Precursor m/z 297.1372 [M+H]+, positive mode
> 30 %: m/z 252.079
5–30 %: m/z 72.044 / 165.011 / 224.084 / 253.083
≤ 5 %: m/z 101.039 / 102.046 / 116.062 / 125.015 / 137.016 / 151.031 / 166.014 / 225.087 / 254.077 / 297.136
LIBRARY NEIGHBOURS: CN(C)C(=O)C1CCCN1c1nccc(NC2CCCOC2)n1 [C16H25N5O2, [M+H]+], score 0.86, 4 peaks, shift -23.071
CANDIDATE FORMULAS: C15H21ClN2O2 (+2.6 ppm), C14H21N2O3P (+3.2 ppm), C9H16N10S (+6.5 ppm), C18H17FN2O (-8.7 ppm); 29 CHNOPSFCl formulas within 10 ppm
FORMULA: C15H21ClN2O2
SMILES: CN(C)C(=O)CC(CC(=O)N(C)C)c1ccc(Cl)cc1
INSTRUMENT: Bruker timsTOF Pro 2
COLLISION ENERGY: 20/40/60 eV combined
CCS: 166.5
